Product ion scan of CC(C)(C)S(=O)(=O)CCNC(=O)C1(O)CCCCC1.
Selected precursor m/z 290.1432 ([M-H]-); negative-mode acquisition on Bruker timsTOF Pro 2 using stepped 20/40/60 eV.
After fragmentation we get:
- 63.9632[23] = O2S-
- 78.9867[2] = CH3O2S-
- 95.0504[4] = C6H7O-
- 97.0660[5] = C6H9O-
- 121.0329[54] = C4H9O2S-
- 142.0872[100] = C7H12NO2-
- 290.1442[9] = C13H24NO4S-
